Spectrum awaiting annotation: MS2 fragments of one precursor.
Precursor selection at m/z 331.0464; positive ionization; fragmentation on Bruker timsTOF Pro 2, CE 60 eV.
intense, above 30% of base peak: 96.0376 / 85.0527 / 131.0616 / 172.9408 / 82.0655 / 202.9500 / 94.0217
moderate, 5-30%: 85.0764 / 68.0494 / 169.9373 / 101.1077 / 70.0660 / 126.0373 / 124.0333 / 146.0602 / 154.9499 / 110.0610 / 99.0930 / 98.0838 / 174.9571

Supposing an [M+H]+ ion, M works out to 331.0464 - 1.0073 = 330.0391 Da.
The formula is C13H16BrFN2O2 (+3.7 ppm, RDBE 6).
Fragment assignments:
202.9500 C7H5BrFO+, loss of C6H12N2O
172.9408 C6H3BrF+, loss of C7H14N2O2
101.1077 C5H13N2+, loss of C8H4BrFO2
96.0376 C6H5F+, loss of C7H12BrN2O2
94.0217 C6H3F+, loss of C7H14BrN2O2
85.0764 C4H9N2+, loss of C9H8BrFO2
85.0527 C4H7NO+, loss of C9H10BrFNO
82.0655 C5H8N+, loss of C8H9BrFNO2
68.0494 C4H6N+, loss of C9H11BrFNO2
The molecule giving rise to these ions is C1NCCN(C(=O)COc2ccc(Br)cc2F)C1C (C13H16BrFN2O2).
